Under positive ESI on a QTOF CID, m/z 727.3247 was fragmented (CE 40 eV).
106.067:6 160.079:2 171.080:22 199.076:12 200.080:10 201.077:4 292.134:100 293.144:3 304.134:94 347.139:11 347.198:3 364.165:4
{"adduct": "[2M+H]+", "neutral_mass": "363.1583", "formula": "C21H21N3O3", "fragments": "304.134 C20H18NO2+; 292.134 C19H18NO2+; 171.080 C12H11O+", "name": "N-{4-[(carbamoylamino)methyl]phenyl}-2-(naphthalen-1-yloxy)propanamide", "smiles": "CC(Oc1cccc2ccccc12)C(=O)Nc1ccc(CNC(N)=O)cc1"}
